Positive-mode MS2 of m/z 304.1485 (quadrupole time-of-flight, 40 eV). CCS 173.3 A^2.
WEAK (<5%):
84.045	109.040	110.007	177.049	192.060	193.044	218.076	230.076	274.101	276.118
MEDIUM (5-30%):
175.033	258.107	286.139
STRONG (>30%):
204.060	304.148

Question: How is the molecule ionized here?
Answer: [M+H]+
Question: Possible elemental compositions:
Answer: C12H24ClF2NO3 (-0.2 ppm), C16H21N3OS (+2.3 ppm), C8H17F4N7O (-6.1 ppm), C9H18FN9S (+7.4 ppm), C16H18FN3O2 (+9.6 ppm); 29 CHNOPSFCl formulas within 10 ppm
Question: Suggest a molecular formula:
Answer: C16H21N3OS
Question: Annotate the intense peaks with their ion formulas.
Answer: 286.139 C16H20N3S+; 204.060 C10H10N3S+; 175.033 C9H7N2S+
Question: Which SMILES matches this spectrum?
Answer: n1c(N2CCC(O)(CC)CC2)cc(C)nc1-c1cccs1
Question: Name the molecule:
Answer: 4-ethyl-1-[6-methyl-2-(thiophen-2-yl)pyrimidin-4-yl]piperidin-4-ol
